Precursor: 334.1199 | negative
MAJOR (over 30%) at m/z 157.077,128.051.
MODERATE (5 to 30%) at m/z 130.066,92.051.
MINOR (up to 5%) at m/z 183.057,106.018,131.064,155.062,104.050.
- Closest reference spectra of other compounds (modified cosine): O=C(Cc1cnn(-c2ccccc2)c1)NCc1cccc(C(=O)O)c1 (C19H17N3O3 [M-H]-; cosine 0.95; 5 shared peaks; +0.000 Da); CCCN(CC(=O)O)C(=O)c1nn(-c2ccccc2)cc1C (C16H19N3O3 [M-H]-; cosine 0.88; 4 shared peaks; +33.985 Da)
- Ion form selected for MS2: [M-H]-
- Top-ranked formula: C19H17N3O3
- Fragment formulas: 157.077 C10H9N2-; 130.066 C9H8N-; 128.051 C9H6N-
- Which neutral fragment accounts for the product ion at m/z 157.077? C9H7NO3
- SMILES: O=C(Cc1cnn(-c2ccccc2)c1)NCc1ccc(C(=O)O)cc1
- Name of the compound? 4-{[2-(1-phenyl-1H-pyrazol-4-yl)acetamido]methyl}benzoic acid
- Which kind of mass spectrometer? Bruker timsTOF Pro 2
- Collision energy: 40 eV
- CCS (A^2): 179.9
